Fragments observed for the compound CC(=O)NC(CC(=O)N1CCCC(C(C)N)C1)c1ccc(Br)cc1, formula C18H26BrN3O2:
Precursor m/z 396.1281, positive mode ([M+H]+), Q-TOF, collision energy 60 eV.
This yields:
# tall (over 30%)
183.9766	208.9610	180.9660	102.0473
# medium (5 to 30%)
112.1126	156.9655	130.0410	155.1201	168.9648
# short (up to 5%)
154.1232	184.9724	77.0396	95.0863	84.0821	225.9862
Collision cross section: 188.5
